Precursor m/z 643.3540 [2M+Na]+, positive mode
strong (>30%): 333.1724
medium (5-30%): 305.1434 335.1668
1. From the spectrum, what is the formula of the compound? C15H26N4OS
2. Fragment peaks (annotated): 333.1724 C15H26N4NaOS+
3. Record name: N-{3-[4-(2-methylpropyl)-5-(methylsulfanyl)-4H-1,2,4-triazol-3-yl]propyl}cyclobutanecarboxamide
4. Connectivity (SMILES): C1CCC1C(=O)NCCCc1nnc(SC)n1CC(C)C
5. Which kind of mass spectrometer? Bruker timsTOF Pro 2
6. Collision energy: 60 eV
7. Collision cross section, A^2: 254.0
